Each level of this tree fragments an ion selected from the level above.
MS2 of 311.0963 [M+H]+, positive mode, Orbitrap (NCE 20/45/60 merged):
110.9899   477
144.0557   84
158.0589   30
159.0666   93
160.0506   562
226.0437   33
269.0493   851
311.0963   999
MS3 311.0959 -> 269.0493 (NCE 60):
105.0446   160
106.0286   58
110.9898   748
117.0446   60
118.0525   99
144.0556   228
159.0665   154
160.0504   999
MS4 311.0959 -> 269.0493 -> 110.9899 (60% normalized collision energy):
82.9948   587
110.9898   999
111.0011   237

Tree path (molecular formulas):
C16H15N4OS+ -(C3H6)-> C13H9N4OS+
1. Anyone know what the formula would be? C16H14N4OS
2. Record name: 1-(PROPAN-2-YL)-6-[5-(THIOPHEN-2-YL)-1,2,4-OXADIAZOL-3-YL]-1H-1,3-BENZODIAZOLE
3. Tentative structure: CC(C)n1cnc2ccc(-c3noc(-c4cccs4)n3)cc21
